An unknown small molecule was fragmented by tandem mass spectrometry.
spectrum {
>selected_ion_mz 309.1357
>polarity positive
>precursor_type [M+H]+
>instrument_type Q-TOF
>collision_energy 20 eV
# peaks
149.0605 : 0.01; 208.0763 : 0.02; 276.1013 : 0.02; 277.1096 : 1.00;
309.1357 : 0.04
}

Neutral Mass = 308.1273
Formula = C17H16N4O2
Smiles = O=C(Nc1cccc(-c2nnc[nH]2)c1)c1cccc(COC)c1
Name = 3-(methoxymethyl)-N-[3-(4H-1,2,4-triazol-3-yl)phenyl]benzamide
